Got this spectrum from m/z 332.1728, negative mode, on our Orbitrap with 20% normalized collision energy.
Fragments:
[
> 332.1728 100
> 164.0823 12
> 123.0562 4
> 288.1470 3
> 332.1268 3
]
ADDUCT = [M-H]-
NEUTRAL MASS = 333.1801
FORMULA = C16H23N5O3
PRECURSOR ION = C16H22N5O3-
FRAGMENTS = 164.0823 C8H10N3O-; 123.0562 C6H7N2O-
SMILES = CC1=NNC(=O)C1CCNC(=O)c1nn(C)c2c1CC(C)OC2C
